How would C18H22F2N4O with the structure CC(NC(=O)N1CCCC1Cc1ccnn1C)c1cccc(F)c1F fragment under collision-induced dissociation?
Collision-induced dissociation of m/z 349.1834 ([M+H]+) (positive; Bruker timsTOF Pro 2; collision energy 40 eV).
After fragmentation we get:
70.066 = 100 C4H8N+
83.061 = 3 C4H7N2+
95.061 = 15
97.077 = 66 C5H9N2+
101.040 = 4
121.076 = 4 C7H9N2+
123.056 = 18 C6H7N2O+
141.051 = 38 C8H7F2+
147.092 = 3 C9H11N2+
149.108 = 11
164.118 = 6 C9H14N3+
192.114 = 95 C10H14N3O+
CCS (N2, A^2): 175.3
